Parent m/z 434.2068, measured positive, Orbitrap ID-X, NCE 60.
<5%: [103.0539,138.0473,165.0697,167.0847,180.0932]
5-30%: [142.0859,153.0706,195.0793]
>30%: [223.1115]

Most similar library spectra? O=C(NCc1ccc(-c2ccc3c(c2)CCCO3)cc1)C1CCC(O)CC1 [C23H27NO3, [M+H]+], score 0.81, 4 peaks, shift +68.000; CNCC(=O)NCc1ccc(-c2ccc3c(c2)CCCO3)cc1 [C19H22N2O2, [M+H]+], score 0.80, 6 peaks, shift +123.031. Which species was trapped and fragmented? [M+H]+. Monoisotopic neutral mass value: 433.2002. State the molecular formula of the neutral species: C25H27N3O4. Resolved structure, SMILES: CC1Cc2cc(-c3ccc(CNC(=O)C4CCC5(CC4)NC(=O)NC5=O)cc3)ccc2O1.
